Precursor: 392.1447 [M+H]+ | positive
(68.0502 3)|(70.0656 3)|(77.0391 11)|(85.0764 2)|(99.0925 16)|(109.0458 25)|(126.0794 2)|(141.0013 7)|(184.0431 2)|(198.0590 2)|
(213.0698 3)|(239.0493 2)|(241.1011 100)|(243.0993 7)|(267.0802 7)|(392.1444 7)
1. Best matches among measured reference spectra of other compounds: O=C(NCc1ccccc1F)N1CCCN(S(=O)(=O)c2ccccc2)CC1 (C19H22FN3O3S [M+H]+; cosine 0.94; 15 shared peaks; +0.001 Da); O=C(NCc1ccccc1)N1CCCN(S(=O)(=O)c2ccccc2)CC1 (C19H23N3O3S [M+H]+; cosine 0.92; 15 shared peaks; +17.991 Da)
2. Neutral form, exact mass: 391.1366
3. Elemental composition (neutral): C19H22FN3O3S
4. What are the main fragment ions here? 267.0802 C12H15N2O3S+, 109.0458 C7H6F+, 99.0925 C5H11N2+, 77.0391 C6H5+
5. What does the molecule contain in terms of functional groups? sulfonamide; urea; benzene ring; aryl fluoride
6. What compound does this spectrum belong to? 4-(benzenesulfonyl)-N-[(4-fluorophenyl)methyl]-1,4-diazepane-1-carboxamide
7. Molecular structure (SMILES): C1CN(S(=O)(=O)c2ccccc2)CCCN1C(=O)NCc1ccc(F)cc1
8. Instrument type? Bruker timsTOF Pro 2
9. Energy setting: stepped 20/40/60 eV
10. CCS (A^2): 186.2
